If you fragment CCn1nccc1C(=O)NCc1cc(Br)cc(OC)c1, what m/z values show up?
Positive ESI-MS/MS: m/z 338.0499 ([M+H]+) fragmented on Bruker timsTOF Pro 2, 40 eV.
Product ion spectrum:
90.0474 3 C7H6+
91.0549 6 C7H7+
92.0627 6 C7H8+
95.0247 5 C4H3N2O+
120.0575 2 C6H6N3+
168.9654 11 C7H6Br+
198.9761 100 C8H8BrO+
CCS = 178.6
